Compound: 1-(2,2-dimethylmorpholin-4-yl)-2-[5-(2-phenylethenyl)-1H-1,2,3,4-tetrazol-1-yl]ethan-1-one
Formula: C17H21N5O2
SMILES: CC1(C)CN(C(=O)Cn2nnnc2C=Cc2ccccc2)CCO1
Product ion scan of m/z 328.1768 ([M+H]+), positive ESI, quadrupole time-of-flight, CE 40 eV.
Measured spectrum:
strong (>30%): 128.1076 [C7H14NO+]
medium (5-30%): 98.0972 [C6H12N+] 114.0921 [C6H12NO+]
weak (<5%): 86.0973 [C5H12N+] 156.1024 [C8H14NO2+] 130.0655
CCS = 189.5
